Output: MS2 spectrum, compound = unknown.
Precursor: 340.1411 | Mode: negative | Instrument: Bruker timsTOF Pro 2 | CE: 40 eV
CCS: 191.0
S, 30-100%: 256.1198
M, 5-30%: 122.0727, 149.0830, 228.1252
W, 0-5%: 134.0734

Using [M-H]-, the arithmetic 340.1411 + 1.0073 gives 341.1484 Da for M.
Mass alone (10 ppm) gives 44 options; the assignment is C17H19N5O3, error -1.2 ppm, RDBE 11.
Major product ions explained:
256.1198 C13H14N5O-, loss of C4H4O2
228.1252 C12H14N5-, loss of C5H4O3
149.0830 C7H9N4-, loss of C10H9NO3
122.0727 C6H8N3-, loss of C11H10N2O3
Pieces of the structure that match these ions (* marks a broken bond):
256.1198 *c1ccc(C(=O)N2CCCC(c3nncn3*)C2)nc1
149.0830 *N1CCCC(c2nncn2*)C1
122.0727 *C(*)c1nncn1C1CC1
The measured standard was 6-[3-(4-cyclopropyl-4H-1,2,4-triazol-3-yl)piperidine-1-carbonyl]pyridine-3-carboxylic acid (C17H19N5O3), SMILES O=C(O)c1ccc(C(=O)N2CCCC(c3nncn3C3CC3)C2)nc1.
